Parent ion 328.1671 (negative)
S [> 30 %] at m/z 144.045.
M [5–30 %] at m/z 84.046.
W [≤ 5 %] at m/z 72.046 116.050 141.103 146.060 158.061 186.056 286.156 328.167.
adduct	[M-H]-
candidate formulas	C18H23N3O3 (+1.3 ppm), C13H23F4N3O2 (+5.3 ppm), C12H28ClN3O5 (+8.0 ppm); 35 CHNOPSFCl formulas within 10 ppm
formula	C18H23N3O3
precursor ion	C18H22N3O3-
fragments	144.045 C9H6NO-; 84.046 C4H6NO-
smiles	CN(CCN1CCCC1=O)C(=O)CC1CC(=O)Nc2ccccc21
instrument	Bruker timsTOF Pro 2
collision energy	40 eV
ccs	176.4
